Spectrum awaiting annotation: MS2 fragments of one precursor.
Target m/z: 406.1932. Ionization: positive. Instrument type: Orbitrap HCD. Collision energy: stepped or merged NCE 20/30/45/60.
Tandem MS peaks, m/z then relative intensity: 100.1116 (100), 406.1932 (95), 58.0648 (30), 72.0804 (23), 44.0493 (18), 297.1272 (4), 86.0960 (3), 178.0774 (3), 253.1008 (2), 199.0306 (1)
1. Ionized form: [M+H]+
2. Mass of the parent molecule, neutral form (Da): 405.1859
3. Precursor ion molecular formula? C26H29ClNO+
4. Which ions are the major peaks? 297.1272 C22H17O+; 100.1116 C6H14N+; 72.0804 C4H10N+; 58.0648 C3H8N+; 44.0493 C2H6N+
5. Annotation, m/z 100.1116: C6H14N+
6. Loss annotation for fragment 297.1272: C4H12ClN
7. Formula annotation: C26H28ClNO
8. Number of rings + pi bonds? 13
9. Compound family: Stilbenes
10. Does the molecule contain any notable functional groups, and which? tertiary amine, benzene ring
11. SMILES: CCN(CC)CCOc1ccc(C(=C(Cl)c2ccccc2)c2ccccc2)cc1
12. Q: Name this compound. Enclomiphene
